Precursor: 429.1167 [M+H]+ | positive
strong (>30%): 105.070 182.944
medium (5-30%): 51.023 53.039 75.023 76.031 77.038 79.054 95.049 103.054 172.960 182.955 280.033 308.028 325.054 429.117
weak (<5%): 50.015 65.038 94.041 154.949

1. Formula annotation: C22H25BrN2O2
2. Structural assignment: Cc1ccc(CNC(=O)C2(C)CCCN(C(=O)c3cccc(Br)c3)C2)cc1
3. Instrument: Orbitrap ID-X, MSn scans merged into one pseudo-MS2
4. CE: stepped or merged NCE 20/30/40/60
